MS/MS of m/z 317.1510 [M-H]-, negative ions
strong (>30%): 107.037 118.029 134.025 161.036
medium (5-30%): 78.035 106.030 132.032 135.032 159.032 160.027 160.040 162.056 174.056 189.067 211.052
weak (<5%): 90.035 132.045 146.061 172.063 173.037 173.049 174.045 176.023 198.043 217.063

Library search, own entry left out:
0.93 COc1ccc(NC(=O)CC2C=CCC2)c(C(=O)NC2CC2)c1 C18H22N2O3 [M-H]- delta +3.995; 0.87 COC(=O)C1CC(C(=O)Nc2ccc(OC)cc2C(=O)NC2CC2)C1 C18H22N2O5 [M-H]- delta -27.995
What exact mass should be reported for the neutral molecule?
318.1580
Which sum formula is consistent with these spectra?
C17H22N2O4
For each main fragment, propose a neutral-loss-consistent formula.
189.067 C10H9N2O2-, 174.056 C10H8NO2-, 162.056 C9H8NO2-, 161.036 C8H5N2O2-, 118.029 C7H4NO-
What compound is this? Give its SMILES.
COc1ccc(NC(=O)CC2CCCO2)c(C(=O)NC2CC2)c1
Instrument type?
Bruker timsTOF Pro 2
Which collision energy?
60 eV
CCS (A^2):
193.2
